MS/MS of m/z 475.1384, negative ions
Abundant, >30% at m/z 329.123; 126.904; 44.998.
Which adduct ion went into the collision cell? [M+HCOO]-. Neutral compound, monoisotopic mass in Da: 430.1399. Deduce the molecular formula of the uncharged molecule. C17H21F3N6O2S. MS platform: Orbitrap ID-X. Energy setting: NCE 30.
